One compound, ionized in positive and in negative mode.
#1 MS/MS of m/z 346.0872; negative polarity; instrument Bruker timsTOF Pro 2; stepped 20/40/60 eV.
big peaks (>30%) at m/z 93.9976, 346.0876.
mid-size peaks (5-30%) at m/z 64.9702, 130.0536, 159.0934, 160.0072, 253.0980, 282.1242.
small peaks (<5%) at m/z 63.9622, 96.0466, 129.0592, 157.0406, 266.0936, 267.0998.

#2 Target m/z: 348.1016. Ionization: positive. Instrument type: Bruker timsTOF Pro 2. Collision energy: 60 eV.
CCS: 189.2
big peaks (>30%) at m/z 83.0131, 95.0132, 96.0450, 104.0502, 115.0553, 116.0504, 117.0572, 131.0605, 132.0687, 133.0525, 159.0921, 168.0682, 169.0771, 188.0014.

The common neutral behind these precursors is 347.0945 from 346.0872 as [M-H]-; 347.0943 from 348.1016 as [M+H]+.
- Molecular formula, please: C16H17N3O4S
- Which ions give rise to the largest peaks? from the [M+H]+ precursor, 188.0014 C6H6NO4S+, 169.0771 C11H9N2+, 159.0921 C10H11N2+, 132.0687 C8H8N2+, 131.0605 C8H7N2+
- Annotation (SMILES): CCn1ccc2ccc(NC(=O)c3coc(S(=O)(=O)NC)c3)cc21
